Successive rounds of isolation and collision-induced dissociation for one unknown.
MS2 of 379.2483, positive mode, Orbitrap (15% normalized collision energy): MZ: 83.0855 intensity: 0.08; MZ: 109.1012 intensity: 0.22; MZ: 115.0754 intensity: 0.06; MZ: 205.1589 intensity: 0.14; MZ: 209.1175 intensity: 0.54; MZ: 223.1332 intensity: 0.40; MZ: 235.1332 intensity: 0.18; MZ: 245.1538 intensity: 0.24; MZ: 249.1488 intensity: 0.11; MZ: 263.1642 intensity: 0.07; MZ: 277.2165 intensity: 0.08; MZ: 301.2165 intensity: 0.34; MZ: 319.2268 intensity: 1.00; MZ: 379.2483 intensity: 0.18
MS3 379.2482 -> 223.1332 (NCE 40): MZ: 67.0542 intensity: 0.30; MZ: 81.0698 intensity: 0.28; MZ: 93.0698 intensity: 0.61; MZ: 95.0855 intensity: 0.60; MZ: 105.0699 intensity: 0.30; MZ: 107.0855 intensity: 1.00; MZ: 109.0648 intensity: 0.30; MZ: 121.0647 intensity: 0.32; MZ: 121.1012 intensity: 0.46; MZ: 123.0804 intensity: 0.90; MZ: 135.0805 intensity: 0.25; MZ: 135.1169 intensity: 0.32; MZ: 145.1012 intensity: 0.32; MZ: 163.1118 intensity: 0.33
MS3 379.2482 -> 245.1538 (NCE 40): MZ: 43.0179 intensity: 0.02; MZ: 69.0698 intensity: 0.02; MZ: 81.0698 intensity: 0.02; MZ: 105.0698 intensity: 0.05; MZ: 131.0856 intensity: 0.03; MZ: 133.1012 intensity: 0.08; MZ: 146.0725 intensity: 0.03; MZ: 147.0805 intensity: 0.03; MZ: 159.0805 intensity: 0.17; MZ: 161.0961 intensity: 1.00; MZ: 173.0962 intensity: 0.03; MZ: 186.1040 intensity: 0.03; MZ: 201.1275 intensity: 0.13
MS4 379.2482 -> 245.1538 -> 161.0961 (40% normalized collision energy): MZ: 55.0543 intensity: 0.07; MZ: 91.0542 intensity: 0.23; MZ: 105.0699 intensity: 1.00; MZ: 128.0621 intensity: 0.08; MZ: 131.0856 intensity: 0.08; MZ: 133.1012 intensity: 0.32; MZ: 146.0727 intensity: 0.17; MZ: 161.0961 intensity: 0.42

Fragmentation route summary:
C22H35O5+ -(C9H16O2)-> C13H19O3+
C22H35O5+ -(C6H14O3)-> C16H21O2+ -(C5H8O)-> C11H13O+
Which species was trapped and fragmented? [M+H]+
Formula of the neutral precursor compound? C22H34O5
Enter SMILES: CC(=O)OC1C(=O)C(C)=C(CCC(C)CC(=O)O)C2(C)CCCC(C)(C)C12
